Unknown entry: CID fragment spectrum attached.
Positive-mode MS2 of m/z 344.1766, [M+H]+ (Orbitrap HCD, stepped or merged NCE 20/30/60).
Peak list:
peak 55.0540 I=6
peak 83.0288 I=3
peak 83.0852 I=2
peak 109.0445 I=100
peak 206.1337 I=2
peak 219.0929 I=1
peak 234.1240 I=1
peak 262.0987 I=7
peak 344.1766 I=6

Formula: C19H22FN3O2
Smiles: Cn1nc(C(=O)N(Cc2ccccc2F)C2CCCCC2)ccc1=O
